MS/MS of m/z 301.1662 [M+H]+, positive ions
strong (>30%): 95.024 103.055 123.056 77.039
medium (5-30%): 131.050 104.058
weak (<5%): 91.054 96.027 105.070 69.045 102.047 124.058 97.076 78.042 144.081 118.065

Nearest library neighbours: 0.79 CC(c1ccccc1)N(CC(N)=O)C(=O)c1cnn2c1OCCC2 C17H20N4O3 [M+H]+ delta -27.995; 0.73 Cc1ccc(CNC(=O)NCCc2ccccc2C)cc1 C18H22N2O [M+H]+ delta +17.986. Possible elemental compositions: C16H20N4O2 (+1.0 ppm), C11H20F4N4O (+5.3 ppm), C9H25FN6S2 (+7.7 ppm), C9H25N4O5P (+8.9 ppm), C12H16N10 (+9.9 ppm); 27 CHNOPSFCl formulas within 10 ppm. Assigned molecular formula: C16H20N4O2. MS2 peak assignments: 131.050 C9H7O+; 123.056 C6H7N2O+; 105.070 C8H9+; 103.055 C8H7+; 95.024 C4H3N2O+; 91.054 C7H7+; 77.039 C6H5+; 69.045 C3H5N2+. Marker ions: 91.054 = benzyl/tropylium; 77.039 = phenyl. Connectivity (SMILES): CCn1cc(C(=O)NCCc2cccc(C(=O)NC)c2)cn1. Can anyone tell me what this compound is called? 1-ethyl-N-{2-[3-(methylcarbamoyl)phenyl]ethyl}-1H-pyrazole-4-carboxamide. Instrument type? Bruker timsTOF Pro 2. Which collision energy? 60 eV. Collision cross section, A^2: 167.6.
